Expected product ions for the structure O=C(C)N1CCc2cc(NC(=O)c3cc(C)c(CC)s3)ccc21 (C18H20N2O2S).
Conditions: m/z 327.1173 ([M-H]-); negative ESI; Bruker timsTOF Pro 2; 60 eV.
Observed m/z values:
70.9978  152
80.9812  234
110.0191  523 [C6H6S-]
123.0277  126 [C7H7S-]
125.0422  1000 [C7H9S-]
159.0558  80 [C9H7N2O-]
184.0179  109
CCS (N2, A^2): 190.8
